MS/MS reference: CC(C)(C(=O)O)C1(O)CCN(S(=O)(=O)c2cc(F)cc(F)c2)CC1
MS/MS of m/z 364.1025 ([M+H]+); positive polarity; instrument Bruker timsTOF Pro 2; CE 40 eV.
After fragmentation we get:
* 300.086 -> 710
* 176.981 -> 651
* 122.098 -> 999
* 113.020 -> 379 C6H3F2+
* 108.082 -> 229
* 107.074 -> 279
* 105.071 -> 213
* 95.087 -> 135 C7H11+
* 94.066 -> 155
* 82.065 -> 197 C5H8N+
* 81.070 -> 114 C6H9+
* 80.050 -> 570 C5H6N+
Collision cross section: 176.7
